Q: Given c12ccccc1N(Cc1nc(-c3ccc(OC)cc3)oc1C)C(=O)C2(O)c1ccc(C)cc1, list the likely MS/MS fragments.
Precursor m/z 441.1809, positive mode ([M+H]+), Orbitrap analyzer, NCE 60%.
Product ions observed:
222.0915	7	C15H12NO+
207.0678	2	C14H9NO+
202.0863	100	C12H12NO2+
135.0436	7	C8H7O2+
134.0596	70	C8H8NO+
